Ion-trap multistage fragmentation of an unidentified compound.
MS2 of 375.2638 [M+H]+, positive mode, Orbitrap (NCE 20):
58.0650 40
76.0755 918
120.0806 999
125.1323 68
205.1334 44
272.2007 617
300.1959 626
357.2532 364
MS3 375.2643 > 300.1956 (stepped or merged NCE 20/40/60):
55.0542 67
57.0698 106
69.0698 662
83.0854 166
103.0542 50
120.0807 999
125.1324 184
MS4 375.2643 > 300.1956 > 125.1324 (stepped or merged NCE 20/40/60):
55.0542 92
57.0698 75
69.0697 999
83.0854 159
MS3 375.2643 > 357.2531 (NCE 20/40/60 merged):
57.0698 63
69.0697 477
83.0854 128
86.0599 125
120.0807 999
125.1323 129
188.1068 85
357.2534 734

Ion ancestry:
C22H35N2O3+ -(C3H9NO)-> C19H26NO2+ -(C10H9NO2)-> C9H17+
C22H35N2O3+ -(H2O)-> C22H33N2O2+
What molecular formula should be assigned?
C22H34N2O3
Annotated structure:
CC(CO)NC(=O)C(Cc1ccccc1)NC(=O)C1CCC(C(C)C)CC1
